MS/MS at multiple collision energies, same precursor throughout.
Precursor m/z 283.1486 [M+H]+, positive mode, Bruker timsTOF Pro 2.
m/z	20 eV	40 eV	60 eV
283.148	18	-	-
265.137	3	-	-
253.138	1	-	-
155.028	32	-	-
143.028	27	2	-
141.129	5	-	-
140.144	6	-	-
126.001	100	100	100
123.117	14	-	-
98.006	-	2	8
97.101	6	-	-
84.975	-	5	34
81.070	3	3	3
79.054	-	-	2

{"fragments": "155.028 C6H7N2OS+, 143.028 C5H7N2OS+, 126.001 C5H4NOS+, 123.117 C9H15+", "formula": "C14H22N2O2S", "smiles": "Cc1nscc1C(=O)NCC1CCOC1C(C)(C)C"}
